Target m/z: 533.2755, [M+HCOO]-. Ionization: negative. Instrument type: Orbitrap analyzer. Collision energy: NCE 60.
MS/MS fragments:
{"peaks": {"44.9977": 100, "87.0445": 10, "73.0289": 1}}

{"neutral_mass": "488.2774", "candidate_formulas": "C28H40O7 (-0.2 ppm), C29H39ClF2N2 (+0.6 ppm), C26H46Cl2N2S (+2.9 ppm), C16H38ClFN10O4 (+4.7 ppm); 75 CHNOPSFCl formulas within 5 ppm", "formula": "C28H40O7", "precursor_ion": "C29H41O9-", "rdbe": "9", "class": "Pregnane steroids", "smiles": "CCCC(=O)OC1(C(=O)COC(=O)CC)CCC2C3CCC4=CC(=O)CCC4(C)C3C(O)CC21C", "name": "Hydrocortisone buteprate"}
